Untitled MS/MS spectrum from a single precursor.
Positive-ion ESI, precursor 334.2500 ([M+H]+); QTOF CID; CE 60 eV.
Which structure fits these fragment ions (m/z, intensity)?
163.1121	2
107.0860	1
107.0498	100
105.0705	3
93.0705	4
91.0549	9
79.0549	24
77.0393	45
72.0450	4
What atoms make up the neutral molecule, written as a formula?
C19H31N3O2
Calc. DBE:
6
Structure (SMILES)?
CC(C)COc1cccc(CN2CCCC(NC(=O)N(C)C)C2)c1
